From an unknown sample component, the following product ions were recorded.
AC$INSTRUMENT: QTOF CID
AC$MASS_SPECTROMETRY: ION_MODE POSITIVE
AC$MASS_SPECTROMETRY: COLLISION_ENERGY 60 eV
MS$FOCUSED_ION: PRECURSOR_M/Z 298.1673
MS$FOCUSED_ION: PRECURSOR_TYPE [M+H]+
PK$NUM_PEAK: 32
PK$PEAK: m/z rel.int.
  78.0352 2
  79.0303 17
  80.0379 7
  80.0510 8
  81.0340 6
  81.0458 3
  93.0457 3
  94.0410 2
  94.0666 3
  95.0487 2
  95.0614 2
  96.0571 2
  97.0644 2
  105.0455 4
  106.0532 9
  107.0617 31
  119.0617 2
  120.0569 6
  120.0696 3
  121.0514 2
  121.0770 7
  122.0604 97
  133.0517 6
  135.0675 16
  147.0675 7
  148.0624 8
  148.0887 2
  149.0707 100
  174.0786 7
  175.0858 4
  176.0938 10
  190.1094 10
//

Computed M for [M+H]+: 298.1673 - 1.0073 = 297.1600
Entry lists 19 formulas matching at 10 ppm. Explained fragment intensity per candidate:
C13H20FN5O2 -0.3 ppm, 98%
C16H19N5O +3.6 ppm, 100%
C13H23N5OS -7.8 ppm, 98%
Scoring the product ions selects C16H19N5O (mass error +3.6 ppm, RDBE 10).
Assign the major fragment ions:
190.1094 C9H12N5+, loss of C7H8O
176.0938 C8H10N5+, loss of C8H10O
174.0786 C8H8N5+, loss of C8H12O
148.0624 C6H6N5+, loss of C10H14O
147.0675 C7H7N4+, loss of C9H13NO
135.0675 C6H7N4+, loss of C10H13NO
133.0517 C6H5N4+, loss of C10H15NO
Parts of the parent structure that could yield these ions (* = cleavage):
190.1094 *C(C)CNc1ccc2nnc(C)n2n1
148.0624 *Nc1ccc2nnc(C)n2n1
135.0675 *c1ccc2nnc(C)n2n1
133.0517 *c1ccc2nnc(C)n2n1
So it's Cc1ccccc1OC(C)CNc1ccc2nnc(C)n2n1, which fits C16H19N5O.
